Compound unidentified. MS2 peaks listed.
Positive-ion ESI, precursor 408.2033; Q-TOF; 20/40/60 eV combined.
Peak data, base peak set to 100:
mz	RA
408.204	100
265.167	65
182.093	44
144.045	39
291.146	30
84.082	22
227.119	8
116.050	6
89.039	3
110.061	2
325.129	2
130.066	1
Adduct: [M+H]+
Diagnostic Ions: 84.082 = tetrahydropyridinium (piperidine type)
Formula: C22H25N5O3
Smiles: O=C(c1cc2ccccc2[nH]1)N1CCCC(n2ncc(N3CCC(O)C3)cc2=O)C1
